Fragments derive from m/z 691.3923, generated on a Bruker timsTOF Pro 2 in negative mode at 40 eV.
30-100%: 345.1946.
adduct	[2M-H]-
formula	C18H26N4O3
